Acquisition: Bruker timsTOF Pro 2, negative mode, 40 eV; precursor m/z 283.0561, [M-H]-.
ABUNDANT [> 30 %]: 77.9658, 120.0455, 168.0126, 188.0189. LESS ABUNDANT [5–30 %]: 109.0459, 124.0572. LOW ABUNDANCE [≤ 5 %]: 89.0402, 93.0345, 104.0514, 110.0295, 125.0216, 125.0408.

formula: C12H13FN2O3S
smiles: c1nocc1CCNS(=O)(=O)c1c(C)cccc1F
name: 2-fluoro-6-methyl-N-[2-(1,2-oxazol-4-yl)ethyl]benzene-1-sulfonamide
